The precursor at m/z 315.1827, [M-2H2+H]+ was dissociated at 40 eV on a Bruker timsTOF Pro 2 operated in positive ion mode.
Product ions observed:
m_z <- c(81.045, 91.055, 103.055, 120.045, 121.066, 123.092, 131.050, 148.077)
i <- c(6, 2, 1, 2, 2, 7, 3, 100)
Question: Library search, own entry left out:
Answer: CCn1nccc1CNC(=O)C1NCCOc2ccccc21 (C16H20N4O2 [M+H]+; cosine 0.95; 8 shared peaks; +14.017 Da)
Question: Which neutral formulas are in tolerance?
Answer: C15H31N2O3P (-1.6 ppm), C17H26N4O2 (+3.6 ppm), C12H27ClN8 (+6.3 ppm), C14H30N4O2S (-7.0 ppm), C16H30O6 (+7.8 ppm); 14 CHNOPSFCl formulas within 10 ppm
Question: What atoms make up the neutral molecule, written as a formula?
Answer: C17H26N4O2
Question: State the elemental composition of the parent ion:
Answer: C17H23N4O2+
Question: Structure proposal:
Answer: Cc1ccccc1C(CC(=O)N1CC(C)NC(C)C1)NC(N)=O
